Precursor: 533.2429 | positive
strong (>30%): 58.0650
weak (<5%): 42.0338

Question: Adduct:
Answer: [M+H]+
Question: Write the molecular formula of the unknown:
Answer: C27H29FN8O3
Question: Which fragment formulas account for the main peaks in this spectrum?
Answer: 58.0650 C3H8N+
Question: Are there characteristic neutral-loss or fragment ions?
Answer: 58.0650 = dimethyliminium
Question: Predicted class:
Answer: Amino acids, peptides, and analogues
Question: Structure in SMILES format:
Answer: CNC(=O)c1c(F)cccc1Nc1nc(Nc2cc3c(cc2OC)CCN3C(=O)CN(C)C)nc2[nH]ccc12
Question: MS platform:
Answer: Orbitrap ID-X
Question: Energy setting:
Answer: NCE 60%
